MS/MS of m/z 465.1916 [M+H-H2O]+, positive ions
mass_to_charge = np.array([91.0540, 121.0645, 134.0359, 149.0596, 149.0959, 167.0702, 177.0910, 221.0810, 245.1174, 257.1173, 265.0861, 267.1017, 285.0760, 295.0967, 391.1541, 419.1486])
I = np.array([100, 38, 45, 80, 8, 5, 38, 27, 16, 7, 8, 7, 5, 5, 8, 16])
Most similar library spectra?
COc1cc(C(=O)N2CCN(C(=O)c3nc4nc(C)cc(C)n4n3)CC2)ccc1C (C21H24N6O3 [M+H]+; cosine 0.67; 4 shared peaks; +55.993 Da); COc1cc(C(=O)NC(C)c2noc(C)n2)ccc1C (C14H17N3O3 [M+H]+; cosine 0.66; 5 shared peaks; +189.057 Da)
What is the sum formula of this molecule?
C27H30O8
Assigned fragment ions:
419.1486 C25H23O6+, 245.1174 C15H17O3+, 221.0810 C12H13O4+, 177.0910 C11H13O2+, 149.0596 C9H9O2+, 134.0359 C8H6O2+, 121.0645 C8H9O+, 91.0540 C7H7+
What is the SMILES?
c1cccc(COc2c(OC)cc(C(O)C(Oc3ccccc3OC)C(=O)OCC)cc2OC)c1
Which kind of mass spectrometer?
Orbitrap ID-X
Energy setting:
NCE 15/20/60 merged
